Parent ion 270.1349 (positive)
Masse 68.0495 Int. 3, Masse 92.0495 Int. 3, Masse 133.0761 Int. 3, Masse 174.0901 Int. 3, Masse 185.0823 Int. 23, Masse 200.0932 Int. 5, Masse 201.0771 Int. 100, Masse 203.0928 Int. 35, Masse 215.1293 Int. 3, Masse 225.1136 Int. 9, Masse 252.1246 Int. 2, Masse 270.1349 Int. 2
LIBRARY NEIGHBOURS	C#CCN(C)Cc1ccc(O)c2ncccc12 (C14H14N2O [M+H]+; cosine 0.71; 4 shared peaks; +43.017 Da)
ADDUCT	[M+H]+
NEUTRAL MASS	269.1277
CANDIDATE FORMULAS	C14H15N5O (-0.1 ppm), C14H23NS2 (+1.6 ppm), C11H24FNOS2 (-2.6 ppm), C11H16FN5O2 (-4.4 ppm); 8 CHNOPSFCl formulas within 5 ppm
FORMULA	C14H15N5O
FRAGMENTS	203.0928 C10H11N4O+; 201.0771 C10H9N4O+; 185.0823 C10H9N4+
SMILES	c1(-n2nc(NC(=O)C(C)(C)C#N)nc2C)ccccc1
INSTRUMENT	Orbitrap ID-X
COLLISION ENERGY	NCE 45
